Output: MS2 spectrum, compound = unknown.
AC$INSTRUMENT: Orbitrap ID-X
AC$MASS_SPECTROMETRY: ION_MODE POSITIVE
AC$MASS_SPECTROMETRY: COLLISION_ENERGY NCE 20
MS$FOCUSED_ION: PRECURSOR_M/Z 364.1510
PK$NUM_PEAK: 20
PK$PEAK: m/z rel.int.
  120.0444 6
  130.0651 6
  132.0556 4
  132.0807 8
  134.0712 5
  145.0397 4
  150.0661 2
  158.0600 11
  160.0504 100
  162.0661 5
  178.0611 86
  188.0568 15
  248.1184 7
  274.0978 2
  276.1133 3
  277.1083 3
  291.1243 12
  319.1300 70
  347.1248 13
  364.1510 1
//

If [M+H]+ is correct, the neutral compound is 364.1510 - 1.0073 = 363.1437 Da.
Within 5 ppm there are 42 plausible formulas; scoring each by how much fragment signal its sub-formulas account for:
C10H21N9O4S 0.0 ppm, 59%
C18H25N3OS2 -0.5 ppm, 65%
C18H17N7O2 -1.8 ppm, 100%
C17H21N3O6 +1.9 ppm, 65%
Assigning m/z 188.0568 as C8H6N5O+ works for C18H17N7O2; the same peak has no subformula in C17H21N3O6.
Fragment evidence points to C18H17N7O2; deviation -1.8 ppm, 14 rings plus double bonds.
Main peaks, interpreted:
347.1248 C18H15N6O2+, loss of ammonia (H3N)
319.1300 C17H15N6O+, loss of formamide (or NH3 + CO) (CH3NO)
188.0568 C8H6N5O+, loss of C10H12N2O
158.0600 C10H8NO+, loss of C8H10N6O
132.0807 C9H10N+, loss of C9H8N6O2
Which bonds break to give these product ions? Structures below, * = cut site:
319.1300 *C1Cc2ccccc2CN1C(=O)c1cccc(-n2nnnc2N)c1
188.0568 *C(=O)c1cccc(-n2nnnc2N)c1
132.0807 *C1Cc2ccccc2CN1*
These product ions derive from NC(=O)C1Cc2ccccc2CN1C(=O)c1cccc(-n2nnnc2N)c1, molecular formula C18H17N7O2.
